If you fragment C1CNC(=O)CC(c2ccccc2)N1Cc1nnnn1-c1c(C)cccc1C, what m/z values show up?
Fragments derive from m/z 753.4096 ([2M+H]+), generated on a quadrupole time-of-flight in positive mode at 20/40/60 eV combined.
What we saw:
131.049	16	C9H7O+
161.107	13	C10H13N2+
174.091	84	C11H12NO+
203.118	100	C12H15N2O+
Collision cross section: 260.7
